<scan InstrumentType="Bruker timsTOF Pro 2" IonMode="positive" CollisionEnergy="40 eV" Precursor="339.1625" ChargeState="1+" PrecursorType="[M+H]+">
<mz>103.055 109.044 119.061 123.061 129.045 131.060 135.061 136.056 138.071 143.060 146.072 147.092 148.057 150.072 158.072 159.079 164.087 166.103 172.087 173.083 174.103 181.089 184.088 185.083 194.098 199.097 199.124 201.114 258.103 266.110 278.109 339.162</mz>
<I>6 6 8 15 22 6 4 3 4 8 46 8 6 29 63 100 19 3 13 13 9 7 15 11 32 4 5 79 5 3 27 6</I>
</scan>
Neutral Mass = 338.1543
Formula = C19H19FN4O
Fragments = 194.098 C11H13FNO+, 159.079 C11H11O+, 146.072 C8H8N3+
Groups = tertiary amine, benzene ring, morpholine, pyrimidine, aryl fluoride
Smiles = Nc1nc(CN2CCOC(c3cccc(F)c3)C2)nc2ccccc12
